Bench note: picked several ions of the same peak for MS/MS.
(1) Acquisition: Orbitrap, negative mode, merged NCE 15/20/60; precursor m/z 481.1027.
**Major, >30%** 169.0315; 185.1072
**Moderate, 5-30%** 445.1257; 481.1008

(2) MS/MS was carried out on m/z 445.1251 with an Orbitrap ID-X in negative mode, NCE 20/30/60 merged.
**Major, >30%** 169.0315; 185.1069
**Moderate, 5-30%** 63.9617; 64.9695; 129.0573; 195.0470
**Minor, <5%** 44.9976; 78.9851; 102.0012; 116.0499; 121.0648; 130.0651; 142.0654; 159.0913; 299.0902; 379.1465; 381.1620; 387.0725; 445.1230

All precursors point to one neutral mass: 446.1333 from 481.1027 as [M+Cl]-, 446.1324 from 445.1251 as [M-H]-.
1. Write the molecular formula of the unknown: C22H26N2O4S2
2. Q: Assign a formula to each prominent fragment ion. from the [M-H]- precursor, 195.0470 C10H11O2S-; 185.1069 C12H13N2-; 169.0315 C8H9O2S-; 64.9695 HO2S-; 63.9617 O2S-
3. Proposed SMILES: CCc1ccc(S(=O)(=O)C2CS(=O)(=O)CC2NCCc2c[nH]c3ccccc23)cc1
